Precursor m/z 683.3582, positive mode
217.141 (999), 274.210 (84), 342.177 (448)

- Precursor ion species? [2M+H]+
- What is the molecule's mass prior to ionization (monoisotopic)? 341.1739
- Write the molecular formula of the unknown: C19H23N3O3
- Parent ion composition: C38H47N6O6+
- MS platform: Bruker timsTOF Pro 2
- CE: 20 eV
